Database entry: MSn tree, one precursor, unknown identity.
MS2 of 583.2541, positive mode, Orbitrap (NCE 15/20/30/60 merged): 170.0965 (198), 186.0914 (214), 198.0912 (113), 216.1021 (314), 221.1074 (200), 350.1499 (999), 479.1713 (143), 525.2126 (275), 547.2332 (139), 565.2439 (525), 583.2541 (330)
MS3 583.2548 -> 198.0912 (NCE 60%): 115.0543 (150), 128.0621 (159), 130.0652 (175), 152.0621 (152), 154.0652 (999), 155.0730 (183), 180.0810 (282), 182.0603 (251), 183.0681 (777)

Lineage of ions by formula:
C33H35N4O6+ -(C20H23N3O5)-> C13H12NO+
ADDUCT: [M+H]+
FORMULA: C33H34N4O6
CLASS: Pyrroloindoles
NAME: Okaramine D
SMILES: COC1C2(O)C(=O)N3C=CC(C)(C)c4[nH]c5ccccc5c4C=C3C(=O)N2C23C(CO)C(C)(C)N2c2ccccc2C13O
REPORTED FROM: Penicillium simplicissimum
